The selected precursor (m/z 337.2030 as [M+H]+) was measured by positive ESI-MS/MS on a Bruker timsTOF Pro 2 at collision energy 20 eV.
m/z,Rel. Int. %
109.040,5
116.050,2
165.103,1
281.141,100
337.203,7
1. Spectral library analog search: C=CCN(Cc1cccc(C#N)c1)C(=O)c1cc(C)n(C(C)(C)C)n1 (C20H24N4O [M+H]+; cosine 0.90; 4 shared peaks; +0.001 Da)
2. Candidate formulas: C20H24N4O (+2.1 ppm), C15H30FN2O3P (-6.2 ppm), C14H29ClN4O3 (+8.6 ppm); 25 CHNOPSFCl formulas within 10 ppm
3. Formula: C20H24N4O
4. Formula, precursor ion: C20H25N4O+
5. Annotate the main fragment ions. 281.141 C16H17N4O+; 109.040 C5H5N2O+
6. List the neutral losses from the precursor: C4H8 (butene) to 281.141
7. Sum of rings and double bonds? 11
8. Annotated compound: 1-tert-butyl-N-[(3-cyanophenyl)methyl]-3-methyl-N-(prop-2-en-1-yl)-1H-pyrazole-4-carboxamide
9. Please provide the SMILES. C(=C)CN(Cc1cccc(C#N)c1)C(=O)c1cn(C(C)(C)C)nc1C
